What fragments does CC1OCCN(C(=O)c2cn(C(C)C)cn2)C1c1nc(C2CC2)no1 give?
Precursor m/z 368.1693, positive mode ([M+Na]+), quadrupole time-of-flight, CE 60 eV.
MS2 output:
low, <5%:
80.047 [C3H7NNa+] 88.075 [C4H10NO+] 96.020 104.049 106.063 [C5H9NNa+] 106.073 106.076 121.063 165.081
mid, 5-30%:
80.049 [C5H6N+] 96.004 106.067 137.072 [C7H9N2O+]
high, >30%:
95.025 [C4H3N2O+] 164.069
Collision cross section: 195.0
